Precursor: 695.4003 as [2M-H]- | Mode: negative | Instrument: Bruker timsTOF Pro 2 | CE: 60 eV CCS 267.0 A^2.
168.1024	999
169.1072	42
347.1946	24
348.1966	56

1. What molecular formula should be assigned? C19H28N2O4
2. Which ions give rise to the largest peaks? 168.1024 C9H14NO2-
3. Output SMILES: CC(C)(C)c1cnc(CCC(=O)N2C(C(=O)O)CC3CCCCC32)o1
